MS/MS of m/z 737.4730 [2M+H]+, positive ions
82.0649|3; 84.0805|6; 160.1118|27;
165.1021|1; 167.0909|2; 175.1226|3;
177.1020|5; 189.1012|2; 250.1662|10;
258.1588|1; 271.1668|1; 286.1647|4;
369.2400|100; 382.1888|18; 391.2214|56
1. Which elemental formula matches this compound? C20H28N6O
2. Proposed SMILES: Cc1c(C(=O)N2Cc3ccccc3N(C)CC2C)nnn1C1CCNCC1
3. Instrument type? Bruker timsTOF Pro 2
4. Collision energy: stepped 20/40/60 eV
5. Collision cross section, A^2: 273.3
